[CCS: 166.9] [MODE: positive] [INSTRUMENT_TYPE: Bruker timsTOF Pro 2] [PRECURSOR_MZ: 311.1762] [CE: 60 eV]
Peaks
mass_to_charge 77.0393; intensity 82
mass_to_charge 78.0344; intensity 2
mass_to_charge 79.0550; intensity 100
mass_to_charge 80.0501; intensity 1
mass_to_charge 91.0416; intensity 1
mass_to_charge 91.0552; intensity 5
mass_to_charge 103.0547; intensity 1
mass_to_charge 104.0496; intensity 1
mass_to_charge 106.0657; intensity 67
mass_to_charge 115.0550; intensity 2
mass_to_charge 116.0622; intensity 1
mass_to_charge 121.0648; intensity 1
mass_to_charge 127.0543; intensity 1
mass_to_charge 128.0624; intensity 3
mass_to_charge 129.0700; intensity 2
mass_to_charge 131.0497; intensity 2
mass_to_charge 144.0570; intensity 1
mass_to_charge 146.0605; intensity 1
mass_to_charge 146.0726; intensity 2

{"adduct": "[M+H]+", "candidate_formulas": "C19H22N2O2 (+2.6 ppm), C14H22F4N2O (+6.8 ppm), C14H20F2N6 (-9.1 ppm); 25 CHNOPSFCl formulas within 10 ppm", "formula": "C19H22N2O2", "groups": "amide; methoxy; benzene ring; pyridine", "smiles": "CCc1cccc(C(=O)N2CCc3ccc(OC)cc3CC2)n1"}
